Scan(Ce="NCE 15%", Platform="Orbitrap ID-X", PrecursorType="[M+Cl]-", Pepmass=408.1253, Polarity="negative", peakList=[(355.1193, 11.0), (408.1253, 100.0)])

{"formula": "C20H24ClN3O2", "smiles": "C1CCC(C(=O)NC)CN1C(=O)NC(C)c1ccc(Cl)c2ccccc12", "name": "N1-[1-(4-chloronaphthalen-1-yl)ethyl]-N3-methylpiperidine-1,3-dicarboxamide"}
